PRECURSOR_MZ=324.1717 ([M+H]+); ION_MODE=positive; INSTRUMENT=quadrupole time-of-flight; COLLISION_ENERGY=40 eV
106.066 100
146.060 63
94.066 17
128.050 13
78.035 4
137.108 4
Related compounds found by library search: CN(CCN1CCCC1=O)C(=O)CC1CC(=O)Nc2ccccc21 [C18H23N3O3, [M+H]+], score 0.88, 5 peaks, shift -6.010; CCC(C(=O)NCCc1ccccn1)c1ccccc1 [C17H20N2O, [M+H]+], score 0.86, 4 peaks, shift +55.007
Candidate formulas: C11H23ClFN7O (+2.3 ppm), C9H22FN9OS (-2.4 ppm), C19H21N3O2 (+3.2 ppm), C11H25N5O4S (+5.3 ppm); 27 CHNOPSFCl formulas within 10 ppm
Formula: C19H21N3O2
Assigned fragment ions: 146.060 C9H8NO+, 128.050 C9H6N+, 106.066 C7H8N+, 94.066 C6H8N+, 78.035 C5H4N+
Annotated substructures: amide; lactam; benzene ring; pyridine
Can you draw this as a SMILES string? CN(CCc1ccccn1)C(=O)CC1CC(=O)Nc2ccccc21
